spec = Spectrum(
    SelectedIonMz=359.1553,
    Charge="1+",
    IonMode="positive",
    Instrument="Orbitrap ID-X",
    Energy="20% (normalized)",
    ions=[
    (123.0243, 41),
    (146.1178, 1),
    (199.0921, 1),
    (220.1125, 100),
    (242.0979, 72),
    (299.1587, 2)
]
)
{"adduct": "[M+H]+", "neutral_mass": "358.1481", "precursor_ion": "C23H20FN2O+", "formula": "C23H19FN2O", "rdbe": "15", "groups": "amide, benzene ring, indole, aryl fluoride", "smiles": "c1cccc2c(C(CNC(=O)c3ccccc3F)c3ccccc3)c[nH]c12"}
